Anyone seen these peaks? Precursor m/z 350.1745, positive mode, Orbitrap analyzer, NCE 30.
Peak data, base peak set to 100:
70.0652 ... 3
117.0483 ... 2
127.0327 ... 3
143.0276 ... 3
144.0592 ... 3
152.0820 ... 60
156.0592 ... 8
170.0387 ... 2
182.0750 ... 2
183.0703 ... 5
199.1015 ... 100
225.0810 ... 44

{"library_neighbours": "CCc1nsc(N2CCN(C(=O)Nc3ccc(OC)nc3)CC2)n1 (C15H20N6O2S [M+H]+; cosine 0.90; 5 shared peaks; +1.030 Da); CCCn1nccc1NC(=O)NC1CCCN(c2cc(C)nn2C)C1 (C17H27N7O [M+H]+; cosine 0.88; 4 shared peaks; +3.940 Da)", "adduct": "[M+H]+", "formula": "C15H23N7OS", "fragments": "225.0810 C9H13N4OS+, 199.1015 C8H15N4S+, 152.0820 C7H10N3O+", "smiles": "CCc1nsc(N2CCN(C(=O)Nc3cn(C)nc3CC)CC2)n1"}
